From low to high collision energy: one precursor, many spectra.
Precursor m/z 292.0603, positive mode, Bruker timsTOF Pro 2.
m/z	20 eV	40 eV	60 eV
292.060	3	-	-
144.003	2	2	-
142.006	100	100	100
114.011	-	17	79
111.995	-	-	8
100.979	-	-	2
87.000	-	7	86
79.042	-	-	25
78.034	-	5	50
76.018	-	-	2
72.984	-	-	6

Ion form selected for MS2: [M+H]+
Give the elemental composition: C12H10ClN5O2
Annotation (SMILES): Cn1cc(Cl)cc1C(=O)Nc1nnc(-c2ccco2)[nH]1
